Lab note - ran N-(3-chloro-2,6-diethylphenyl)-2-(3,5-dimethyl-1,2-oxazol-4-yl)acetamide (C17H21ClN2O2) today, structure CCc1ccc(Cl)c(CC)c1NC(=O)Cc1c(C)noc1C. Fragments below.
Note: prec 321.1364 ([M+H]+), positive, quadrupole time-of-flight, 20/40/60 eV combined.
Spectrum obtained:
strong (>30%): 321.1367 [C17H22ClN2O2+]
medium (5-30%): 110.0604 [C6H8NO+] 112.0760 [C6H10NO+] 119.0733 [C8H9N+] 154.0423 [C8H9ClN+] 177.0344 192.0577 [C11H11ClN+]
Collision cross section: 178.0
